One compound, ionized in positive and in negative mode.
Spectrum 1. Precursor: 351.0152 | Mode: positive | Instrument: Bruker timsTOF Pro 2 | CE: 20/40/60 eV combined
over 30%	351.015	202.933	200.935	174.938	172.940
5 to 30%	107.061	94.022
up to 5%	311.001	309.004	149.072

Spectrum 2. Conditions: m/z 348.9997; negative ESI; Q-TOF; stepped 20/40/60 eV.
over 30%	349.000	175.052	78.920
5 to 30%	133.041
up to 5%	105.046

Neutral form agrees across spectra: 350.0079 from 351.0152 as [M+H]+; 350.0070 from 348.9997 as [M-H]-.
MolecularFormula: C15H12BrFN2O2
MS2 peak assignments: from the [M+H]+ precursor, 309.004 C13H11BrFN2O+; 200.935 C7H3BrFO+; 172.940 C6H3BrF+; 94.022 C6H3F+
Structure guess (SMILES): CC(=O)Nc1ccc(NC(=O)c2ccc(F)cc2Br)cc1
